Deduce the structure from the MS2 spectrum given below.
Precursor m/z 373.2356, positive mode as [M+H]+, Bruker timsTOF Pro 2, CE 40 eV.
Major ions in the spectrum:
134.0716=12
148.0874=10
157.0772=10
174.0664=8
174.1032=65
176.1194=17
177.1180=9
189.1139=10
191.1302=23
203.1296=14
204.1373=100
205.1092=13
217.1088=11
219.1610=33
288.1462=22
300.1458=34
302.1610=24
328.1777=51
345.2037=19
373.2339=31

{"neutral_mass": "372.2274", "precursor_ion": "C19H29N6O2+", "fragments": "345.2037 C17H25N6O2+; 328.1777 C17H22N5O2+; 302.1610 C15H20N5O2+; 300.1458 C15H18N5O2+; 288.1462 C14H18N5O2+; 219.1610 C12H19N4+; 191.1302 C10H15N4+; 174.1032 C10H12N3+", "neutral_losses": "C2H4 (ethylene) to 345.2037, C2H7N (dimethylamine or ethylamine) to 328.1777", "formula": "C19H28N6O2", "rdbe": "9", "groups": "amide, tertiary amine, aniline nitrogen, pyrrolidine, pyrimidine", "smiles": "Cc1cc(CN(C)C(=O)c2nc(C)c(C)c(N3CCC(N(C)C)C3)n2)no1"}
